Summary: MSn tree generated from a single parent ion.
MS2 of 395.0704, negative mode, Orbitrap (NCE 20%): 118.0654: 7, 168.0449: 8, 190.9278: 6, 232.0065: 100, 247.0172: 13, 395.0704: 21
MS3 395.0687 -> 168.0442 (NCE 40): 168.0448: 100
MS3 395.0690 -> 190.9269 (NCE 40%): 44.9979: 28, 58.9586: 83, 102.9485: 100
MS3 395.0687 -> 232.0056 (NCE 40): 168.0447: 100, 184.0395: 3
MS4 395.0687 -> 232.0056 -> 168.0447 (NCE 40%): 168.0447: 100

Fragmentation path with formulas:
C20H15N2O5S- -(C9H9NO4S)-> C11H6NO-
- The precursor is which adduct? [M-H]-
- what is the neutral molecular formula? C20H16N2O5S
- Which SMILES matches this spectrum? C(c1ccccc1)C(NS(=O)(=O)c1ccc2c3c(cccc13)C(=O)N2)C(=O)O
